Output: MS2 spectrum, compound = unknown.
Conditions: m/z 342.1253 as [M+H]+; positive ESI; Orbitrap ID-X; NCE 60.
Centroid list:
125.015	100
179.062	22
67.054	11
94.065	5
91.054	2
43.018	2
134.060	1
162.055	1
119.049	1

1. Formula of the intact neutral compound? C20H20ClNO2
2. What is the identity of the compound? N-(3-acetylphenyl)-1-(4-chlorophenyl)cyclopentanecarboxamide
3. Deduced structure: CC(=O)c1cccc(NC(=O)C2(c3ccc(Cl)cc3)CCCC2)c1
